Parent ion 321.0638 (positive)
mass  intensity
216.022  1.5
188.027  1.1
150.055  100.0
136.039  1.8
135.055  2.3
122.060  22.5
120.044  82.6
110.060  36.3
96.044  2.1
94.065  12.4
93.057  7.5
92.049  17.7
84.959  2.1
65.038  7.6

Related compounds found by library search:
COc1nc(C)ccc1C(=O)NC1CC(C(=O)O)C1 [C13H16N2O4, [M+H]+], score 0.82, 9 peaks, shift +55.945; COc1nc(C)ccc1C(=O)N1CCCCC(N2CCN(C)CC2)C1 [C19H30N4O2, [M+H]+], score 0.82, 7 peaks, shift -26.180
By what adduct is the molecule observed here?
[M+H]+
Monoisotopic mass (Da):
320.0564
Determine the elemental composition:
C15H13ClN2O4
For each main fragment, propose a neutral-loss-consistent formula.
150.055 C8H8NO2+, 122.060 C7H8NO+, 120.044 C7H6NO+, 110.060 C6H8NO+, 94.065 C6H8N+, 93.057 C6H7N+, 92.049 C6H6N+
Structure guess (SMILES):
COC(=O)c1cccnc1COc1ccc(Cl)cc1C(N)=O
MS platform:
Orbitrap ID-X
Collision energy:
60% (normalized)
